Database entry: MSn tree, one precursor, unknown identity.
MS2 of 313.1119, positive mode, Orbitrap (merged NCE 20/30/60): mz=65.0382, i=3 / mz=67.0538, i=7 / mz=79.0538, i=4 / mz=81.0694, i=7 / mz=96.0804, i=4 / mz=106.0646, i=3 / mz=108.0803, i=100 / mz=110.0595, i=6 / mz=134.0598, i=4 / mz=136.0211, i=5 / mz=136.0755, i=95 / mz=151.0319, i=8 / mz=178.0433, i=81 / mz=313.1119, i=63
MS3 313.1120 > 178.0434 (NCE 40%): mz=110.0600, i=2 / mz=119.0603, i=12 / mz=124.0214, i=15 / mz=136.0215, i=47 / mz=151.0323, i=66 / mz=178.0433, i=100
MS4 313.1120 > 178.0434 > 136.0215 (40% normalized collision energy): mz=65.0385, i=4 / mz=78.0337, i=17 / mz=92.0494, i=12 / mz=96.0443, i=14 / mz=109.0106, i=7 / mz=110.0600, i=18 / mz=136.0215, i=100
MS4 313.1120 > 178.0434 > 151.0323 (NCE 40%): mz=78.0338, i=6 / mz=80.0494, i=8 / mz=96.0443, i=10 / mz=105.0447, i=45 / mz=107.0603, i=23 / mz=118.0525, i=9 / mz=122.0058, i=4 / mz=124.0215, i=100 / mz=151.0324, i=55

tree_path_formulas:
C16H17N4OS+ -(C8H9NO)-> C8H8N3S+ -(CH2N2)-> C7H6NS+
C16H17N4OS+ -(C8H9NO)-> C8H8N3S+ -(CHN)-> C7H7N2S+
adduct	[M+H]+
formula	C16H16N4OS
smiles	Cc1ccc(C)n1CC(=O)Nc1nc(-c2ccccn2)cs1
